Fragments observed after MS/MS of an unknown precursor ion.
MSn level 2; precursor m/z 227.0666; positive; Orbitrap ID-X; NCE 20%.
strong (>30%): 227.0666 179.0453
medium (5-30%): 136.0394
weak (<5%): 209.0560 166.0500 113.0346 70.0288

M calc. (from [M+H]+): 227.0666 - 1.0073 = 226.0593 Da
Tolerance 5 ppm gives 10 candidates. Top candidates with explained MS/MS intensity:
C8H16FO2PS +0.3 ppm, 80%
C9H10N2O5 +1.6 ppm, 100%
C7H12F2N2O2S +2.5 ppm, 84%
With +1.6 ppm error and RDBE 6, C9H10N2O5 fits the fragments better than the alternatives.
Fragments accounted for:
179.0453 C8H7N2O3+, loss of CH4O2
136.0394 C7H6NO2+, loss of C2H5NO3
The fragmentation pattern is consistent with c12nc(=O)ccn1C1OC(CO)C(O)C1O2, formula C9H10N2O5.
How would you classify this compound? Organoheterocyclic compounds > Diazines > Pyrimidines and pyrimidine derivatives
